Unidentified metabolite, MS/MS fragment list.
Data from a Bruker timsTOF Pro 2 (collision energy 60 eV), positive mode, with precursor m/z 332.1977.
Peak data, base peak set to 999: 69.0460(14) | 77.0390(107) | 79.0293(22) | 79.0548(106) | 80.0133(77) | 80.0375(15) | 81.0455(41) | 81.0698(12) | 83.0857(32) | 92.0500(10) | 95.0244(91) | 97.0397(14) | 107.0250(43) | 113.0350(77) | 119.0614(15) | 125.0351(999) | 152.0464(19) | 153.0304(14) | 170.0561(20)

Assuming [M+H]+, subtracting the adduct gives 332.1977 - 1.0073 = 331.1904 Da for the neutral.
Candidate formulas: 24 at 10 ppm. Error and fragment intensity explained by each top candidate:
C11H25N9OS +0.4 ppm, 99%
C18H25N3O3 +2.5 ppm, 100%
C12H26N7O2P +5.6 ppm, 100%
C11H22FN9O2 +7.2 ppm, 100%
C13H23F2N7O -8.4 ppm, 99%
Rather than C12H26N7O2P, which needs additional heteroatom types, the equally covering C18H25N3O3 is selected (+2.5 ppm, RDBE 8).
Major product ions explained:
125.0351 C5H5N2O2+, loss of C13H21NO
95.0244 C4H3N2O+, loss of C14H23NO2
80.0133 C4H2NO+, loss of C14H24N2O2
79.0548 C6H7+, loss of C12H19N3O3
77.0390 C6H5+, loss of C12H21N3O3
Substructure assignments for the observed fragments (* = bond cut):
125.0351 *Cn1cc(C(=O)O*)cn1
95.0244 *C(=O)c1cnn(*)c1
79.0548 *C1(C2CC2)CC1
The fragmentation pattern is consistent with O=C(Cn1cc(C(=O)OC2(C3CC3)CC2)cn1)NC1CCCCC1, formula C18H25N3O3.
